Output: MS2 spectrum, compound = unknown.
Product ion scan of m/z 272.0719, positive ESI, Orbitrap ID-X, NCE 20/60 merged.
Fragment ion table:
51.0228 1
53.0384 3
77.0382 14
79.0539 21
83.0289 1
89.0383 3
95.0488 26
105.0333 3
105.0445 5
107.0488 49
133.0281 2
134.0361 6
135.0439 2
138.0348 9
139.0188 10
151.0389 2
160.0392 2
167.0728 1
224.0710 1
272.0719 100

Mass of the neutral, [M+H]+ basis: 272.0719 - 1.0073 = 271.0646 Da
18 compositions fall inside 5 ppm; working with C15H10FNO3 (+0.6 ppm; RDBE 11).
Fragment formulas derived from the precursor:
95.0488 C6H7O+, loss of C9H4FNO2
77.0382 C6H5+, loss of C9H6FNO3; phenyl
Bond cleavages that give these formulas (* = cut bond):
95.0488 *c1ccc(O)c(*)c1
What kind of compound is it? Azoles / Oxazoles
Thus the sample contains Prinaberel (C15H10FNO3), drawn as C=Cc1cc(O)cc2nc(-c3ccc(O)c(F)c3)oc12.
